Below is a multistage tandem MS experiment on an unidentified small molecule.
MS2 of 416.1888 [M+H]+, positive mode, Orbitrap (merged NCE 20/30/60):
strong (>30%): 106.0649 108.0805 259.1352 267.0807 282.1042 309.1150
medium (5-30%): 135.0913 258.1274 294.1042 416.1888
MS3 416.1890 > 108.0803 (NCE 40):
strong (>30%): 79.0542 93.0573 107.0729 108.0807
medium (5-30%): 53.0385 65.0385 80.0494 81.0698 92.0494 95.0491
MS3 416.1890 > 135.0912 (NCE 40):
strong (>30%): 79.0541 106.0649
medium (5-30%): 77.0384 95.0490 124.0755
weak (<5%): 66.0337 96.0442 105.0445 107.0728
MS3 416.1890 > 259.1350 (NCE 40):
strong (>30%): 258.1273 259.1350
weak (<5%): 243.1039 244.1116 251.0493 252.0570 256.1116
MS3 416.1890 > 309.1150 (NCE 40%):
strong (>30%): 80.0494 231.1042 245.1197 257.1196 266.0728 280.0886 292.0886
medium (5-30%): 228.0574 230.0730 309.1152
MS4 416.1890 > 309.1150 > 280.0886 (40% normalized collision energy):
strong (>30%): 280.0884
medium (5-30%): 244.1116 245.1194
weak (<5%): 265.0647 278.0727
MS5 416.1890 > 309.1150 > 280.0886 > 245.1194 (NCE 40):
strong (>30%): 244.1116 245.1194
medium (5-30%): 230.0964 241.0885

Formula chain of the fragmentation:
C26H27ClN3+ -(C19H17ClN2)-> C7H10N+
C26H27ClN3+ -(C18H16ClN)-> C8H11N2+
C26H27ClN3+ -(C7H10ClN2)-> C19H17N+
C26H27ClN3+ -(C7H9N)-> C19H18ClN2+ -(CH3N)-> C18H15ClN+ -(Cl)-> C18H15N+
1. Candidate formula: C26H26ClN3
2. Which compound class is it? Organoheterocyclic compounds > Benzocycloheptapyridines
3. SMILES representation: Cc1cncc(CN2CCC(=C3c4ccc(Cl)cc4CCc4cccnc43)CC2)c1
4. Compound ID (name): Rupatadine
